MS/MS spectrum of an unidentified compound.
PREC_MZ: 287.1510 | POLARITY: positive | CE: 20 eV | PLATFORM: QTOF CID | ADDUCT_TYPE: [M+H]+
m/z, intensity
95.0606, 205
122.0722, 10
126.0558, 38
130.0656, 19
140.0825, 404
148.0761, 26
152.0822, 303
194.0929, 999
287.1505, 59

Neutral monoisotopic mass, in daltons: 286.1430. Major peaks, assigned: 194.0929 C9H12N3O2+, 152.0822 C7H10N3O+, 140.0825 C6H10N3O+, 126.0558 C6H8NO2+, 95.0606 C5H7N2+. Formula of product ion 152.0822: C7H10N3O+. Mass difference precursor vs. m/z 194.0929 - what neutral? C6H7N. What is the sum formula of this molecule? C15H18N4O2. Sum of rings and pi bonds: 9. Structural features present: amide, benzene ring, pyrazole. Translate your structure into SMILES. CC(C(=O)NCCC(=O)Nc1ccccc1)n1cccn1. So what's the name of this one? N-[2-(phenylcarbamoyl)ethyl]-2-(1H-pyrazol-1-yl)propanamide.
